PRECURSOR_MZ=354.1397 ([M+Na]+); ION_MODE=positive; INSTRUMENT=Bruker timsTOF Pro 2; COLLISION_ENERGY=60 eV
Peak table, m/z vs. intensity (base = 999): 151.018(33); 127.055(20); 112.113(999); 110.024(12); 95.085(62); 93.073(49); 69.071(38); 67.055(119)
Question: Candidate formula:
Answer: C15H20F3N3O2
Question: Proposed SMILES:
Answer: O=C(NC1(c2noc(C(F)(F)F)n2)CCCCCC1)C1CCC1
